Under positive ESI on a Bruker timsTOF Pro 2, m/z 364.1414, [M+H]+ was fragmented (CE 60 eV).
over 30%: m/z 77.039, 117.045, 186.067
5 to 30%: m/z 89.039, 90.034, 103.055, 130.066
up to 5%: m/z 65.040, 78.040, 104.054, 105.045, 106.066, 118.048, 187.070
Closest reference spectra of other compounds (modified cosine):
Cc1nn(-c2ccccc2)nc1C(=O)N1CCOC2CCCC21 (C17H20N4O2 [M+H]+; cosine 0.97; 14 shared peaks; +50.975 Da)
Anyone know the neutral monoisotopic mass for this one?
363.1331
What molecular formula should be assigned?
C19H17N5O3
Main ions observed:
186.067 C10H8N3O+; 117.045 C7H5N2+; 103.055 C8H7+; 90.034 C6H4N+; 77.039 C6H5+
Ring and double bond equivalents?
14
Deduced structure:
c1cccc(-n2nc(C)c(C(=O)Nc3ccc4c(c3)NC(=O)C(C)O4)n2)c1
